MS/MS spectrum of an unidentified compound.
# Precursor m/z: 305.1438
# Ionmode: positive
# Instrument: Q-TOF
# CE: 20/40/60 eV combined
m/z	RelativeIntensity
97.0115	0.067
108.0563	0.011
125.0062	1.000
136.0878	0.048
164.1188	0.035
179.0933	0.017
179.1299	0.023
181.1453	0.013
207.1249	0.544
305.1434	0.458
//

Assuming [M+H]+, what neutral mass results? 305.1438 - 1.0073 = 304.1365 Da.
Formula: C15H20N4OS, +2.4 ppm, RDBE 8 (one of 32 candidates at 10 ppm).
Going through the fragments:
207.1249 C10H15N4O+, loss of C5H6S
164.1188 C9H14N3+, loss of C6H7NOS
136.0878 C7H10N3+, loss of C8H11NOS
125.0062 C6H5OS+, loss of C9H16N4
97.0115 C5H5S+, loss of C10H16N4O
With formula C15H20N4OS, the structure that explains the spectrum is CCn1cnnc1C1CCN(C(=O)c2ccc(C)s2)CC1.
